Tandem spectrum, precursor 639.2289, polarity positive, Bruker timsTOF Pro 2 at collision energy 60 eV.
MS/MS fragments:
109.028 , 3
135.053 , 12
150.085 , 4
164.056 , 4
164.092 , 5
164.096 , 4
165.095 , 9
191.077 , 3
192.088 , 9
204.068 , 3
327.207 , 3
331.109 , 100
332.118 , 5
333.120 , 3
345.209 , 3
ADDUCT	[2M+Na]+
FORMULA	C15H20N2O3S
SMILES	COc1ccc(SC(C)C(=O)N2CCNC(=O)CC2)cc1
